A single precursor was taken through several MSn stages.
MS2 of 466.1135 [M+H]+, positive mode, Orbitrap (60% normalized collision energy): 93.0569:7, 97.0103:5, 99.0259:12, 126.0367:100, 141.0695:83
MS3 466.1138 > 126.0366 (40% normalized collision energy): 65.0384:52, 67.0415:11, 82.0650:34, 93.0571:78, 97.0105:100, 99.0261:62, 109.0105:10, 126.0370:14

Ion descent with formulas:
C25H24NO4S2+ -(C19H16O4S)-> C6H8NS+
{"formula": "C25H23NO4S2", "smiles": "COc1ccc(S(=O)(=O)C(CNC(=O)Cc2cccc3ccccc23)c2cccs2)cc1"}
